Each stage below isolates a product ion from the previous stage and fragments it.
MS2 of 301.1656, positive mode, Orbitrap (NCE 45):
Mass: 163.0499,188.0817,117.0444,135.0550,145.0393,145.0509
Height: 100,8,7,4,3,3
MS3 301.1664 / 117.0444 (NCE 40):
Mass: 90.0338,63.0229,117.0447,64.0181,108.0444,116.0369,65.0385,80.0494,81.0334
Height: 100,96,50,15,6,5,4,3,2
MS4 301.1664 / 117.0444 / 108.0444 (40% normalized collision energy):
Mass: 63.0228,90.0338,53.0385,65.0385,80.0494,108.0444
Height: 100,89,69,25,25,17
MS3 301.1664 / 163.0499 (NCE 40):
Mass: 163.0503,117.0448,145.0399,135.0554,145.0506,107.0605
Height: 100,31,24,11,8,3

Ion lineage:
C16H21N4O2+, minus C9H16N2O2 gives C7H5N2+
Question: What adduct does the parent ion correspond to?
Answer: [M+H]+
Question: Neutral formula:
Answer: C16H20N4O2
Question: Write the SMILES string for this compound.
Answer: CC(C)CC1C(=O)NCCN1C(=O)c1cc2cnccc2[nH]1
